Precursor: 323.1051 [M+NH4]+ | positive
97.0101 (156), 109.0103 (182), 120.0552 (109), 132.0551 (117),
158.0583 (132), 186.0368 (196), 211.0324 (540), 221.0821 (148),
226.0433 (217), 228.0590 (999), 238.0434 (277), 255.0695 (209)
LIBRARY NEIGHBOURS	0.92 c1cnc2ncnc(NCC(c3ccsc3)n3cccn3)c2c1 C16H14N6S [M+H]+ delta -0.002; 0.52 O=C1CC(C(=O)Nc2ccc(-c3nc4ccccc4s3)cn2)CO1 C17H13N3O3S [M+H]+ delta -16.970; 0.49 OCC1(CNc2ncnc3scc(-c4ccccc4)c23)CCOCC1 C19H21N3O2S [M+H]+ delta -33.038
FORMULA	C15H15NO4S
GROUPS	amide; alcohol; benzene ring; thiophene
SMILES	Cc1ccsc1C(O)CNC(=O)c1ccc2c(c1)OCO2
INSTRUMENT	Orbitrap ID-X
COLLISION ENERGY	NCE 60%
